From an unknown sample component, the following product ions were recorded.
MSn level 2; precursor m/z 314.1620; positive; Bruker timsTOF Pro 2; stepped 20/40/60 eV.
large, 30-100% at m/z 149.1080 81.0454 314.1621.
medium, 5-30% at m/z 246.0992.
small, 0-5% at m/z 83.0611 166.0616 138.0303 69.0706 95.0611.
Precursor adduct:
[M+H]+
Formula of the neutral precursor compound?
C16H19N5O2
SMILES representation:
CCn1cc(C#N)c(=O)n(Cc2ccn(C3CCCC3)n2)c1=O
